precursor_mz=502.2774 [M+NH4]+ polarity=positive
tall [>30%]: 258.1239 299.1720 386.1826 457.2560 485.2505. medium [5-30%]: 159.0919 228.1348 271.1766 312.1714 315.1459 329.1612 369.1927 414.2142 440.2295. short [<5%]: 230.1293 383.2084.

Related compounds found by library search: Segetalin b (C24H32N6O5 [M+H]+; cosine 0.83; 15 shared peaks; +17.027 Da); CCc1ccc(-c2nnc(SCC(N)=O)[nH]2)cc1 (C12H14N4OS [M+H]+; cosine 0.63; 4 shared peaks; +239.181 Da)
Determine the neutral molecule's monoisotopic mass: 484.2434
Formula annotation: C24H32N6O5
Write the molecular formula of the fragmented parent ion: C24H36N7O5+
Determine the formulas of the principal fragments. 485.2505 C24H33N6O5+, 457.2560 C23H33N6O4+, 159.0919 C10H11N2+
Parent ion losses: H3N (ammonia from the adduct) to 485.2505, CH3NO (formamide (or NH3 + CO)) to 457.2560
Class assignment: Amino acids, peptides, and analogues
Predicted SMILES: CC1NC(=O)CNC(=O)C(C(C)C)NC(=O)C(C)NC(=O)C(Cc2c[nH]c3ccccc23)NC1=O
Which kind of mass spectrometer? Orbitrap ID-X
Energy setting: 20% (normalized)
